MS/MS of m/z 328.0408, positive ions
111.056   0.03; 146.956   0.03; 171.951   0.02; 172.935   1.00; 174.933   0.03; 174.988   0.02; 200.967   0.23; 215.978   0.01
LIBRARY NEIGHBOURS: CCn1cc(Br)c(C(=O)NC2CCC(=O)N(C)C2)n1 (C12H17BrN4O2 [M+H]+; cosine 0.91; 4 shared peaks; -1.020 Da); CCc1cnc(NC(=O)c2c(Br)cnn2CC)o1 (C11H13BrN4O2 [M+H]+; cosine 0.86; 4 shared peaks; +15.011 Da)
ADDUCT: [M+H]+
FORMULA: C11H14BrN5O2
SMILES: CCn1ncc(Br)c1C(=O)NC(C)c1noc(C)n1
INSTRUMENT: Bruker timsTOF Pro 2
COLLISION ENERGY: 40 eV
CCS: 167.4
